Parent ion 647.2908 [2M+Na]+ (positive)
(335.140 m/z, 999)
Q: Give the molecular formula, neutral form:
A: C16H17FN6
Q: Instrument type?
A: Bruker timsTOF Pro 2
Q: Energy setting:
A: 20 eV
Q: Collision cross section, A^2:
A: 290.2
